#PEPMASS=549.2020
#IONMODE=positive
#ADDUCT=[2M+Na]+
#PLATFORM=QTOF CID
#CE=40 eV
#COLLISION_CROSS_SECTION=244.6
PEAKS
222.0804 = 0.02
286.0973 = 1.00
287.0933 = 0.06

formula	C13H14FN3O2
rdbe	8
